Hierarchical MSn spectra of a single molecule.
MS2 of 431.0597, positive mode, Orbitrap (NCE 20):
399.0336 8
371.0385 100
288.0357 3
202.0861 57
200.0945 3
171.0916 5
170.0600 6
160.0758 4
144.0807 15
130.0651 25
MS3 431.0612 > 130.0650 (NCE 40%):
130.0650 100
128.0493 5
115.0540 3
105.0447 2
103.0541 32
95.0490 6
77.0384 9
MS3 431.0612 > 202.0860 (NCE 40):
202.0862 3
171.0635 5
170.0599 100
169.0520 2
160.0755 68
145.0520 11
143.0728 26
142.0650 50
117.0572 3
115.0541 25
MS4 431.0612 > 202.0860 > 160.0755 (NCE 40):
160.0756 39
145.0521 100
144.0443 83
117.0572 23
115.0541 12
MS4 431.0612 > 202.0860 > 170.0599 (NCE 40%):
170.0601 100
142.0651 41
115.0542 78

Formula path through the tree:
C20H20BrN2O4+ -(C11H12BrNO4)-> C9H8N+
C20H20BrN2O4+ -(C8H8BrNO2)-> C12H12NO2+ -(C2H2O)-> C10H10NO+
C20H20BrN2O4+ -(C8H8BrNO2)-> C12H12NO2+ -(CH4O)-> C11H8NO+
1. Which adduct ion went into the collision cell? [M+H]+
2. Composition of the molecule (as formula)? C20H19BrN2O4
3. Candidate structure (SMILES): COC(=O)C(Cc1c[nH]c2ccccc12)NC(=O)COc1ccc(Br)cc1
